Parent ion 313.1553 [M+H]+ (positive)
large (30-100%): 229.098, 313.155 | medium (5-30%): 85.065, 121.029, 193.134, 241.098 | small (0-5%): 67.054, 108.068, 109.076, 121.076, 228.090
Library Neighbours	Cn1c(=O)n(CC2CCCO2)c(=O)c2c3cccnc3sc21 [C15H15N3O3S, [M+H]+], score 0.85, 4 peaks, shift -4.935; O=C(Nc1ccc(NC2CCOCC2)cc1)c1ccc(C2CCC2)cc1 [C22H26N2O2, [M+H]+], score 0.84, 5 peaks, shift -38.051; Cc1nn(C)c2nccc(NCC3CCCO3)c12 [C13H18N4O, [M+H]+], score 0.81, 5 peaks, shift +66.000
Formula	C18H20N2O3
Precursor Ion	C18H21N2O3+
Fragments	241.098 C14H13N2O2+; 229.098 C13H13N2O2+; 193.134 C11H17N2O+; 121.029 C7H5O2+; 85.065 C5H9O+
Smiles	O=C(Nc1ccc(NC2CCOCC2)cc1)c1ccccc1O
Instrument	Bruker timsTOF Pro 2
Collision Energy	20 eV
Ccs	183.3
